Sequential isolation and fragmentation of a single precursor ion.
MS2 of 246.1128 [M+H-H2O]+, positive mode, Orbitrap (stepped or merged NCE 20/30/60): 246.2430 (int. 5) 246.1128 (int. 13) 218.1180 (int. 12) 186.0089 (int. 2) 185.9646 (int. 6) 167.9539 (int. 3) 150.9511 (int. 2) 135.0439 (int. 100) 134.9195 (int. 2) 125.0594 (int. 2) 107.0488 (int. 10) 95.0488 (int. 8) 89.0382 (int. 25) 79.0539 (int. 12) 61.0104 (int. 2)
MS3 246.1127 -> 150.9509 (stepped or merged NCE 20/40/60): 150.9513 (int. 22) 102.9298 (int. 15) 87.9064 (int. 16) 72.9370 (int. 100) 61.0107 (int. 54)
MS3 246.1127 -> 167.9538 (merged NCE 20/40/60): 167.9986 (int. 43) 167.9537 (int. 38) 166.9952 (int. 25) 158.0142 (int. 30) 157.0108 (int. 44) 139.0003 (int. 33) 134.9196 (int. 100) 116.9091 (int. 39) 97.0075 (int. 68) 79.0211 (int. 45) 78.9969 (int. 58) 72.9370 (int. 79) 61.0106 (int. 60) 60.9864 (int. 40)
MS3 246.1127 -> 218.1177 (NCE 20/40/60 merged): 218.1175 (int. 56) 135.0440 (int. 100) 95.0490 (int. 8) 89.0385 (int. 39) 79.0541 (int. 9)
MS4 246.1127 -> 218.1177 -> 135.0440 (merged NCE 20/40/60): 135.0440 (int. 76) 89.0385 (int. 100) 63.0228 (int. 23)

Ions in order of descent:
C14H16NO3+ -(CO)-> C13H16NO2+ -(C5H9N)-> C8H7O2+
Formula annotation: C14H17NO4. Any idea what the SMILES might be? O=C(NCC1(C(=O)O)CCC1)c1ccc(CO)cc1.
